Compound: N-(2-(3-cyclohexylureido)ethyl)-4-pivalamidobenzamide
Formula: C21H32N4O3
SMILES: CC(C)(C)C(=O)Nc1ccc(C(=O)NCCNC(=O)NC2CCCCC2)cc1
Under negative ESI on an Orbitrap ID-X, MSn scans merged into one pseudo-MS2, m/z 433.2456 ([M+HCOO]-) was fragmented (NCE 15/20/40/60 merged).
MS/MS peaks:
strong (>30%): 262.1558 387.2396 176.1080
medium (5-30%): 245.1292 41.9984 215.1190 92.0506
weak (<5%): 288.1351 178.0987 175.1004 85.0406 44.9977
